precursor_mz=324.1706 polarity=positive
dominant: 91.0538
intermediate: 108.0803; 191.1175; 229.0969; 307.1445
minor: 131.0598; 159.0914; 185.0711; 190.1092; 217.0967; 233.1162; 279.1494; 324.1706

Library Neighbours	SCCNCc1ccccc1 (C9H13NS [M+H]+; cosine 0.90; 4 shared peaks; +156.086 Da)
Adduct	[M+H]+
Candidate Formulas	C19H21N3O2 (-0.2 ppm), C11H23ClFN7O (-1.1 ppm), C16H25ClF3N (+1.7 ppm), C14H22ClN7 (+2.5 ppm); 14 CHNOPSFCl formulas within 5 ppm
Formula	C19H21N3O2
Precursor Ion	C19H22N3O2+
Fragments	229.0969 C13H13N2O2+, 108.0803 C7H10N+, 91.0538 C7H7+
Rdbe	11
Smiles	COCCn1ccc2c(NC(=O)NCc3ccccc3)cccc21
Name	1-benzyl-3-(1-(2-methoxyethyl)-1H-indol-4-yl)urea
Instrument	Orbitrap ID-X
Collision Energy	NCE 30
